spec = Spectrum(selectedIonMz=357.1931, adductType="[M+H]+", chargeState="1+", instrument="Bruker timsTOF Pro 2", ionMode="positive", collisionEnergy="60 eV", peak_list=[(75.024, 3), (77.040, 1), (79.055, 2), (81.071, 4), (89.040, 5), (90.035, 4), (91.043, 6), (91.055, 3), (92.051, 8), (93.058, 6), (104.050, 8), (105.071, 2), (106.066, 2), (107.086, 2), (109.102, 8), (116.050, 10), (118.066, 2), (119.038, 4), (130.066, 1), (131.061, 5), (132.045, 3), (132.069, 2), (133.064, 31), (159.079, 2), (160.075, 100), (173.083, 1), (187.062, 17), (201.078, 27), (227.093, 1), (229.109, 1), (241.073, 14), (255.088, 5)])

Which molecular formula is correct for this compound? C19H24N4O3
Suggested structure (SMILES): CC(CC(=O)O)(C(=O)Nc1cccc(-n2ccnn2)c1)C1CCCCC1
